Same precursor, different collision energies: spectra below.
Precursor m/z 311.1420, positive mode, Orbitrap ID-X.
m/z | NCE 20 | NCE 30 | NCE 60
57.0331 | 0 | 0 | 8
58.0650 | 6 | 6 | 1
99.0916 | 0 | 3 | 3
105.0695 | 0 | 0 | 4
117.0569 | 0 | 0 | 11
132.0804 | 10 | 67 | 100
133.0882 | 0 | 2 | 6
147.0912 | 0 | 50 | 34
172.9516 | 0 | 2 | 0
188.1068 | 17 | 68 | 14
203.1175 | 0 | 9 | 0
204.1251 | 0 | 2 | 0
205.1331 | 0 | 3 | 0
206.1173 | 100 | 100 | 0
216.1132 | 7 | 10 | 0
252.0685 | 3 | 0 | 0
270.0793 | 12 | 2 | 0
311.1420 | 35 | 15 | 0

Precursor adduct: [M+H]+. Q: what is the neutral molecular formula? C15H22N2O3S. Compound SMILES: CCCNS(=O)(=O)c1cc2c(cc1C)CCN2C(=O)CC. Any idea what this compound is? 5-METHYL-1-PROPANOYL-N-PROPYL-2,3-DIHYDRO-1H-INDOLE-6-SULFONAMIDE.
